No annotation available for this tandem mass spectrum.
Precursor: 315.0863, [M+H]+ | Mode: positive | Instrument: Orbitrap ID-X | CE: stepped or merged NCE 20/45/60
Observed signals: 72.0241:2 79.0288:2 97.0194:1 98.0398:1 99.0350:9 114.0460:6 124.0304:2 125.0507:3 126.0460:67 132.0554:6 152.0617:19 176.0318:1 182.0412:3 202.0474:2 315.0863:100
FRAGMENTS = 182.0412 C9H6F2NO+, 152.0617 C7H7FN3+, 132.0554 C7H6N3+, 126.0460 C5H5FN3+, 114.0460 C4H5FN3+, 99.0350 C4H4FN2+
FORMULA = C13H10F4N4O
SMILES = N1(c2ncncc2F)CC(Oc2ccnc(C(F)(F)F)c2)C1
